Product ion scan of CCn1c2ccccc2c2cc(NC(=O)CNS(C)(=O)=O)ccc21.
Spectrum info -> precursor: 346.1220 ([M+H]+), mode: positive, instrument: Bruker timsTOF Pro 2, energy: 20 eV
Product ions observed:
major at m/z 211.1232 [C14H15N2+],221.1075 [C15H13N2+],267.1362 [C16H17N3O+],346.1220 [C17H20N3O3S+].
moderate at m/z 210.1154.
minor at m/z 108.0113 [C2H6NO2S+],182.0836,223.1225 [C15H15N2+],313.0882 [C16H15N3O2S+].
